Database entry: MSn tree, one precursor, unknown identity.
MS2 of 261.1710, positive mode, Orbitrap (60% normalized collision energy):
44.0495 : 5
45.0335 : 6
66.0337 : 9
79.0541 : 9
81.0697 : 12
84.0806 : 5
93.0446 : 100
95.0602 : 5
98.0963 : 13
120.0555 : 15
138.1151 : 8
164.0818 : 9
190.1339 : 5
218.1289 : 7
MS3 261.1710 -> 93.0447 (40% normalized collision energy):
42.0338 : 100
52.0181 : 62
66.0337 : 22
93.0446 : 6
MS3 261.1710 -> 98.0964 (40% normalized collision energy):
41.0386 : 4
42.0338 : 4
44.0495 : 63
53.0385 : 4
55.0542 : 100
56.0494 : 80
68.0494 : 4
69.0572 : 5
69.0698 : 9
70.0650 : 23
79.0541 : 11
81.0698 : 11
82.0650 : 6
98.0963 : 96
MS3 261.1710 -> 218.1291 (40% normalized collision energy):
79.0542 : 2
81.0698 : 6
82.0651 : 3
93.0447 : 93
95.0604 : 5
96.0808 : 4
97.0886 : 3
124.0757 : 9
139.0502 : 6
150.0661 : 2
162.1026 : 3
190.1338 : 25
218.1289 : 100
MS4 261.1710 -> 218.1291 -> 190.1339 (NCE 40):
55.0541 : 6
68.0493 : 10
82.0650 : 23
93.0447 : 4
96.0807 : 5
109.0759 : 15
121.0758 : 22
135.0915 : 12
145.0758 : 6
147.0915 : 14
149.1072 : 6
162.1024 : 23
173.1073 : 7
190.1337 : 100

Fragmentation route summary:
C14H21N4O+ -(C9H16N2O)-> C5H5N2+
C14H21N4O+ -(C8H9N3O)-> C6H12N+
C14H21N4O+ -(C2H5N)-> C12H16N3O+ -(CO)-> C11H16N3+
{"adduct": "[M+H]+", "formula": "C14H20N4O", "smiles": "Cc1nccc(C(=O)N2CCN3CCCCC3C2)n1"}
